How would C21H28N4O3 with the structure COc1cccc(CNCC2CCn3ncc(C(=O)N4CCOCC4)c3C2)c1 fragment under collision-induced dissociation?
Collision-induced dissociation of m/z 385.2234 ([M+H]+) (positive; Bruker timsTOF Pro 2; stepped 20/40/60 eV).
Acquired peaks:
MAJOR (30-100%): 385.224 [C21H29N4O3+] 298.156 [C17H20N3O2+] 121.066 [C8H9O+]
MODERATE (5-30%): 91.054 [C7H7+] 161.072 [C9H9N2O+] 163.087 [C9H11N2O+] 241.134 [C15H17N2O+] 269.130 [C16H17N2O2+] 135.092 [C8H11N2+]
MINOR (0-5%): 281.131 [C17H17N2O2+] 150.092 [C9H12NO+] 270.160 [C16H20N3O+] 136.076 [C8H10NO+] 263.119 77.039 [C6H5+] 280.145 [C17H18N3O+]
